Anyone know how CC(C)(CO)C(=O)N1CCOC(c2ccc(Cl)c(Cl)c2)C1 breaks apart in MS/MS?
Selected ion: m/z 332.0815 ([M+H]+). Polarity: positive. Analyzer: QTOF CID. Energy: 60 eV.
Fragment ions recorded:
164.0264  100 = C9H7ClN+, 158.9764  74 = C7H5Cl2+, 153.0344  65, 117.0574  49, 137.0155  45 = C8H6Cl+, 186.9960  42, 162.0232  35 = C10H7Cl+, 115.0545  33, 151.0188  28, 102.0465  28 = C8H6+, 101.0387  25 = C8H5+, 178.0414  22 = C10H9ClN+, 73.0649  21 = C4H9O+, 136.0079  19 = C8H5Cl+, 150.0235  18 = C9H7Cl+, 152.0264  17 = C8H7ClN+, 122.9997  14 = C7H4Cl+, 125.0154  14 = C7H6Cl+, 118.0655  14, 185.9870  13 = C8H6Cl2N+
